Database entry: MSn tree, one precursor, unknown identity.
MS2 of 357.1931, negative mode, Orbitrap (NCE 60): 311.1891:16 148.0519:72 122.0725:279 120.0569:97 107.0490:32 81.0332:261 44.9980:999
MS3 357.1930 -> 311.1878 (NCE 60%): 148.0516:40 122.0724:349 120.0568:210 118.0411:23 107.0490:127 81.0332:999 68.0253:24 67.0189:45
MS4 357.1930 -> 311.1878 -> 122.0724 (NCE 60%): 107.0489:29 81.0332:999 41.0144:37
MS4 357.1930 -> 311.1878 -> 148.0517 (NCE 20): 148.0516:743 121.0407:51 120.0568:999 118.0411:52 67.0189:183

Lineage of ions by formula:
C19H25N4O3- -(CH2O2)-> C18H23N4O- -(C12H15NO)-> C6H8N3-
C19H25N4O3- -(CH2O2)-> C18H23N4O- -(C11H17N)-> C7H6N3O-
ADDUCT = [M+HCOO]-
FORMULA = C18H24N4O
SMILES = C1c2ncnn2CCC1C(=O)NC(CC(C)C)c1ccccc1
